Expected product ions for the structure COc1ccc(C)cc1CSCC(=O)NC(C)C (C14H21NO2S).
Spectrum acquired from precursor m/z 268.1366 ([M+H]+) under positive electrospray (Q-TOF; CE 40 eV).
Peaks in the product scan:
[77.039, 10]
[79.055, 16]
[103.054, 14]
[105.070, 100]
[107.086, 7]
[135.081, 29]
Ion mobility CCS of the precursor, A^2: 162.0
